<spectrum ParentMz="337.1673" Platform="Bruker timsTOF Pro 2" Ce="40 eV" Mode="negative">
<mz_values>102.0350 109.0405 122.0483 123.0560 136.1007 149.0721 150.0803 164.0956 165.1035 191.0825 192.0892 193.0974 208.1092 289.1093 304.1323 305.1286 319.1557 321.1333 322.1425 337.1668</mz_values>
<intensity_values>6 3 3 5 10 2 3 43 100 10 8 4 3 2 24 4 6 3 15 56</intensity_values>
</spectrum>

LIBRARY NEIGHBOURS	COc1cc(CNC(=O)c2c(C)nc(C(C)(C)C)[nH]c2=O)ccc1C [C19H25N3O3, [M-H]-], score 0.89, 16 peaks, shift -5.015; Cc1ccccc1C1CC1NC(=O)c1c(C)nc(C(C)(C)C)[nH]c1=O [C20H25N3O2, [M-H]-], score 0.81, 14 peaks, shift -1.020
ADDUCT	[M-H]-
CANDIDATE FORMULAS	C19H22N4O2 (+0.9 ppm), C18H27ClN2O2 (-4.5 ppm), C12H27N4O5P (+7.9 ppm), C16H32ClO3P (-9.4 ppm), C17H32Cl2O2 (-9.9 ppm); 39 CHNOPSFCl formulas within 10 ppm
FORMULA	C19H22N4O2
SMILES	Cc1nc(C(C)(C)C)[nH]c(=O)c1C(=O)NC(C)c1cccc(C#N)c1
